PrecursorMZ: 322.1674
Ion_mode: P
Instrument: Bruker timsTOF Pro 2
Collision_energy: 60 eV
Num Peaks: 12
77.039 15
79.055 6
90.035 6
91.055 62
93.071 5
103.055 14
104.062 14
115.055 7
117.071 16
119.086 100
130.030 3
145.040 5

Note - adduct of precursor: [M+H]+. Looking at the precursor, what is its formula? C18H20N5O+. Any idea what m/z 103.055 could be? C8H7+. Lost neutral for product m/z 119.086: C9H9N5O. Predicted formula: C18H19N5O. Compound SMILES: Cc1ccc(CN(C)C(=O)c2ccc(-c3nnn[nH]3)cc2)c(C)c1.
